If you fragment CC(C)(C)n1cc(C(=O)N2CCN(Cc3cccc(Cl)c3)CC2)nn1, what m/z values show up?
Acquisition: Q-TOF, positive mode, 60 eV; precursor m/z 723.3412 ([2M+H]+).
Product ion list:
DOMINANT (over 30%):
209.085 [C11H14ClN2+],306.113 [C14H17ClN5O+]
INTERMEDIATE (5 to 30%):
84.069 [C4H8N2+],125.016 [C7H6Cl+],250.111
MINOR (up to 5%):
83.062 [C4H7N2+],139.063,154.043 [C8H9ClN+],180.056,192.056,193.133,195.067,261.078,278.105
Collision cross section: 285.5
